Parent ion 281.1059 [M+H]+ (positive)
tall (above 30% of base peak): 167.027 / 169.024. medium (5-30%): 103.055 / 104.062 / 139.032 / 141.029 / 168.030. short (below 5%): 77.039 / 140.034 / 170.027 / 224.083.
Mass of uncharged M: 280.0979. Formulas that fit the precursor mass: C10H18FN2O4P (-0.7 ppm), C9H14F2N4O4 (+1.1 ppm), C14H17ClN2O2 (+2.7 ppm), C13H22Cl2O2 (-3.8 ppm), C9H18Cl2N6 (+5.8 ppm); 32 CHNOPSFCl formulas within 10 ppm. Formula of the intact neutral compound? C14H17ClN2O2. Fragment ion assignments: 224.083 C12H15ClNO+; 167.027 C9H8ClO+; 139.032 C8H8Cl+; 103.055 C8H7+; 77.039 C6H5+. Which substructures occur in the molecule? amide, lactam, benzene ring, piperazine, aryl chloride. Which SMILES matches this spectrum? Cc1cc(Cl)c(C(=O)N2CC(=O)NC(C)C2)cc1C. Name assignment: 4-(2-chloro-4,5-dimethylbenzoyl)-6-methylpiperazin-2-one. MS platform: Bruker timsTOF Pro 2. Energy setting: 40 eV. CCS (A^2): 164.3.
